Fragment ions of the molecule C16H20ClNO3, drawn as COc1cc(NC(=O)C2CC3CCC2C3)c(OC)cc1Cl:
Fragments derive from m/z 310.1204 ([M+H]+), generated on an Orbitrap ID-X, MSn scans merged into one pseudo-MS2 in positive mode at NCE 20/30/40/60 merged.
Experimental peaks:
41.0386:9 <C3H5+>,55.0541:28 <C4H7+>,67.0541:42 <C5H7+>,93.0697:7 <C7H9+>,95.0125:7,95.0853:100 <C7H11+>,123.0800:30 <C8H11O+>,130.0052:7,138.0547:6 <C7H8NO2+>,173.0237:6,188.0470:8 <C8H11ClNO2+>,310.1187:13 <C16H21ClNO3+>
